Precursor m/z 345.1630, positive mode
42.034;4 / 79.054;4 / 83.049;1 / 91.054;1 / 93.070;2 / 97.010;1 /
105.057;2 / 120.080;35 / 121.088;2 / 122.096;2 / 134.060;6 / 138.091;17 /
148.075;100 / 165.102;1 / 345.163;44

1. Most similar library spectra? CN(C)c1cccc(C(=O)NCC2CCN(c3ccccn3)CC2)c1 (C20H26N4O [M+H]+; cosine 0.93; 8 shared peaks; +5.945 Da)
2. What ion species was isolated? [M+H]+
3. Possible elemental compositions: C19H24N2O2S (-0.4 ppm), C17H18F2N6 (-1.1 ppm), C17H26FO4P (+1.3 ppm); 29 CHNOPSFCl formulas within 5 ppm
4. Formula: C19H24N2O2S
5. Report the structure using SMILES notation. CN(C)c1cccc(C(=O)NCC2(c3ccsc3)CCOCC2)c1
6. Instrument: Orbitrap ID-X
7. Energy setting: stepped or merged NCE 20/30/60
